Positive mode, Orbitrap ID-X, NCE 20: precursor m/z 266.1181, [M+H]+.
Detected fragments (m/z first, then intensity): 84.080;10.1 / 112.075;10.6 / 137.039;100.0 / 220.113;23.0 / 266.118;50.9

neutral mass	265.1114
precursor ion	C14H17FNO3+
formula	C14H16FNO3
smiles	Cc1ccc(C(=O)N2CCC(C)(C(=O)O)C2)cc1F
name	1-(3-fluoro-4-methylbenzoyl)-3-methylpyrrolidine-3-carboxylic acid
